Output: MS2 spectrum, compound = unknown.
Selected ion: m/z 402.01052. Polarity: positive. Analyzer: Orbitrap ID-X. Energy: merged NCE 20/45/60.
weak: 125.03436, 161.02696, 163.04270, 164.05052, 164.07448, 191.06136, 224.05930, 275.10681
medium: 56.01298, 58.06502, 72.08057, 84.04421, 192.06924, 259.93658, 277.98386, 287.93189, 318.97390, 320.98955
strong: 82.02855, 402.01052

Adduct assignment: [M+H]+. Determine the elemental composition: C14H13FIN3O2. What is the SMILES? CNc1cc(=O)n(C2CC2)c(=O)n1-c1ccc(I)cc1F.
